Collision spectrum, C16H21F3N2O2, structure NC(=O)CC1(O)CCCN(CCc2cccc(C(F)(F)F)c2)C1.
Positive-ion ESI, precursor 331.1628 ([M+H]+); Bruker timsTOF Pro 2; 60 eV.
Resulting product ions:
- +++ [>30%]: 133.0454 153.0517
- ++ [5-30%]: 96.0812 109.0892 173.0581
- + [<5%]: 79.0551 80.0504 81.0583 81.0707 127.0357 268.1315
CCS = 169.7
